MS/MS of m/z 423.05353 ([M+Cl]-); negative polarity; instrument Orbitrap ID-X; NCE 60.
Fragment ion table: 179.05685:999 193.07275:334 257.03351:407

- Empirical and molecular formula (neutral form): C17H16N4O5S
- Predicted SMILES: Cn1c(=O)c2c(nc(S(C)(=O)=O)n2C)n(CC#Cc2cccc(O)c2)c1=O
